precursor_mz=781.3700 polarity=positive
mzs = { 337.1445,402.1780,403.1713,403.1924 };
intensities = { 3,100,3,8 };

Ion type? [2M+Na]+. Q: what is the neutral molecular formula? C22H25N3O3. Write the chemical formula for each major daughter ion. 402.1780 C22H25N3NaO3+. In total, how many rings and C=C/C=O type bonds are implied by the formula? 12. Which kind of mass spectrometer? Bruker timsTOF Pro 2. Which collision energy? 60 eV. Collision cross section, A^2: 278.9.
